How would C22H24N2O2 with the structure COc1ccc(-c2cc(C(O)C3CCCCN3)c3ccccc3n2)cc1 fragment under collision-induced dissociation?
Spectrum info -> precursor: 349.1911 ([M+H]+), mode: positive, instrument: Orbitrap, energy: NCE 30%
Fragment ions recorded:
84.0804/53; 266.1178/100; 331.1809/43
